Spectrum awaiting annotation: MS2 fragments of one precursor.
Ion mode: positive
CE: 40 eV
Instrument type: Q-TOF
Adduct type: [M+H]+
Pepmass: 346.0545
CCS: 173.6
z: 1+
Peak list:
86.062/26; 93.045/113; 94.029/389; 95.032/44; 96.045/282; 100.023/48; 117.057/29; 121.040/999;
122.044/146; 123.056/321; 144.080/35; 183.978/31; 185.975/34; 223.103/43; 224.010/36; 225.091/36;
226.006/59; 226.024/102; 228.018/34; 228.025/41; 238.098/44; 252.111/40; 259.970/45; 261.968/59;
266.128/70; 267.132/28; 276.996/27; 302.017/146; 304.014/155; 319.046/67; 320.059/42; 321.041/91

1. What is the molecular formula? C16H16BrN3O
2. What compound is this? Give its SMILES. n1cncc(C(=O)N2CCCCc3cc(Br)ccc32)c1C
